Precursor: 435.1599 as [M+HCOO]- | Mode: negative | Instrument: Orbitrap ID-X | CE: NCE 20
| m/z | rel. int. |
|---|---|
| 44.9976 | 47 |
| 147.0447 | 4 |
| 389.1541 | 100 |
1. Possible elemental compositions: C20H26N2O4S (+0.9 ppm), C19H24FN4O2P (-1.0 ppm), C13H23F5N6S (-2.1 ppm), C14H27N6O3PS (+3.6 ppm), C21H27FN2S2 (+4.4 ppm); 60 CHNOPSFCl formulas within 5 ppm
2. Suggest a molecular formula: C20H26N2O4S
3. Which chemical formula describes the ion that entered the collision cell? C21H27N2O6S-
4. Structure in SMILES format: COc1cccc2cc(C(=O)NCC3(N4CCOCC4)CCSCC3)oc12
